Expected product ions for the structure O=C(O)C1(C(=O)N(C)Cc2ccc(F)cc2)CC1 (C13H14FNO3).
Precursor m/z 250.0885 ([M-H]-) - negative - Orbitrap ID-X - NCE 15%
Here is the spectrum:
149.0766 32
164.0512 26 C9H7FNO-
191.0745 4 C11H10FNO-
206.0979 100 C12H13FNO-
250.0878 21 C13H13FNO3-
